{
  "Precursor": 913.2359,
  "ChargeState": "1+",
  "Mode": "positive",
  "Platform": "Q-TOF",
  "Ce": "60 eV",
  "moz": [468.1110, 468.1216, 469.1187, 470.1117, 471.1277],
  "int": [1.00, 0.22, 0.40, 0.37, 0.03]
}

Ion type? [2M+Na]+
Give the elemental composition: C22H24ClN3O3S
What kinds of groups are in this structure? amide, lactam, tertiary amine, thioether, benzene ring, piperazine, aryl chloride
Candidate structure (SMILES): O=C(CC1Sc2ccccc2NC1=O)N1CCN(CCOc2ccccc2Cl)CC1
